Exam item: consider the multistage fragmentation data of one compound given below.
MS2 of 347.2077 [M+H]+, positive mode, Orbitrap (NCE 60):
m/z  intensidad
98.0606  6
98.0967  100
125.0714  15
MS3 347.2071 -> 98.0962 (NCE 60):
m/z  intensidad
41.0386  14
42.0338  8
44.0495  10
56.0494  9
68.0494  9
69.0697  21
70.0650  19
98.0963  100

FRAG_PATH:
C18H27N4O3+ -(C12H15N3O3)-> C6H12N+
{"formula": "C18H26N4O3", "smiles": "Cc1ncnc(OCC2CCN(C(=O)C3CCC(=O)NC3)CC2)c1C"}
